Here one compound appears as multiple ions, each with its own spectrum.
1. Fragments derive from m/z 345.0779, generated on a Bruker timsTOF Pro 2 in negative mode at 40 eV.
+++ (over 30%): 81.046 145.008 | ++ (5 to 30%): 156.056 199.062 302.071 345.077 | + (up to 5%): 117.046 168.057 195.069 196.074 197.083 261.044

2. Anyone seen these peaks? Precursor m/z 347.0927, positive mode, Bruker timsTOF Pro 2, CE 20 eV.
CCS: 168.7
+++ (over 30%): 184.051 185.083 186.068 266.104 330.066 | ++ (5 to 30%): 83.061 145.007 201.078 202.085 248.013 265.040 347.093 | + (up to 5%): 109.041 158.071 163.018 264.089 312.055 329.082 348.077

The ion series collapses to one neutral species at 346.0852 from 345.0779 as [M-H]-, 346.0854 from 347.0927 as [M+H]+.
Formula: C14H14N6O3S
Fragments: from the [M+H]+ precursor, 330.066 C14H12N5O3S+; 265.040 C10H9N4O3S+; 185.083 C10H9N4+; 184.051 C10H6N3O+; 83.061 C4H7N2+
Smiles: Cn1cc(S(=O)(=O)Nc2ccccc2-n2ccc(C(N)=O)n2)cn1
